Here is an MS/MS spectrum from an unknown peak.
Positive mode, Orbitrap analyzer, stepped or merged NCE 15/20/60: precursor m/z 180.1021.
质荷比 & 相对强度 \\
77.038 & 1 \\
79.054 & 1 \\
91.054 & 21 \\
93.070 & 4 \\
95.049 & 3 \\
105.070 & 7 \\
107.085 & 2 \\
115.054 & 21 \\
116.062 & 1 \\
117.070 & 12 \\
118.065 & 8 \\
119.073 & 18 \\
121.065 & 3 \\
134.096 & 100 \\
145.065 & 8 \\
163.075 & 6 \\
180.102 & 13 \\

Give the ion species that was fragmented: [M+H]+. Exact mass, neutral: 179.0946. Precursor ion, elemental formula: C10H14NO2+. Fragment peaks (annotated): 134.096 C9H12N+, 119.073 C8H9N+, 117.070 C9H9+, 115.054 C9H7+, 91.054 C7H7+. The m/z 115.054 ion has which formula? C9H7+. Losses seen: CH2O2 (formic acid (or H2O + CO)) to 134.096. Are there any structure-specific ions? 91.054 = benzyl/tropylium. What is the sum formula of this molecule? C10H13NO2. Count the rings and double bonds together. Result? 5. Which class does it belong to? Organic acids and derivatives > Carboxylic acids and derivatives. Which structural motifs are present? carboxylic acid, primary amine, benzene ring. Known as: 3-Methyl-L-phenylalanine. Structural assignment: Cc1cccc(CC(N)C(=O)O)c1.
